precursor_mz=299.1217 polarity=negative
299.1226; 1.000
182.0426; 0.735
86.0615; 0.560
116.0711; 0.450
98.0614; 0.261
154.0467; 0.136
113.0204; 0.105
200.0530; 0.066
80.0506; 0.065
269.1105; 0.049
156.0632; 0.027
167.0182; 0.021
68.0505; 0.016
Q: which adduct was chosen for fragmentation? [M-H]-. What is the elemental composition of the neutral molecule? C14H18F2N2O3. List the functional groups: alcohol; urea; benzene ring; morpholine; aryl fluoride. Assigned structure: CC(NC(=O)N1CCOC(CO)C1)c1ccc(F)c(F)c1. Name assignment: N-[1-(3,4-difluorophenyl)ethyl]-2-(hydroxymethyl)morpholine-4-carboxamide. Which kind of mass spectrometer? Bruker timsTOF Pro 2. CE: 20 eV. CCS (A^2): 165.3.
